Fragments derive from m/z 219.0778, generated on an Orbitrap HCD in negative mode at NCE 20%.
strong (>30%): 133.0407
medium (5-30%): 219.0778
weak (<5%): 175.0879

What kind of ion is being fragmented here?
[M-H]-
Neutral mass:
220.0848
Give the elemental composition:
C11H12N2O3
Identify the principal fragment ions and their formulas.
133.0407 C7H5N2O-
What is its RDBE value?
7
Any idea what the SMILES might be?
O=C(O)CCCNc1nc2ccccc2o1
